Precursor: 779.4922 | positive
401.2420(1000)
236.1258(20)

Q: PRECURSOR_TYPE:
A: [2M+Na]+
Q: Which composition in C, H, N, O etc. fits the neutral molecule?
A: C21H34N2O4
Q: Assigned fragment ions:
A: 401.2420 C21H34N2NaO4+
Q: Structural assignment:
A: CCC(C)C(=O)N1CCCC(C(=O)N2CCC(C(=O)O)C3CCCCC32)C1
Q: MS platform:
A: Bruker timsTOF Pro 2
Q: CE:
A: 60 eV
Q: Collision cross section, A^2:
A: 275.7
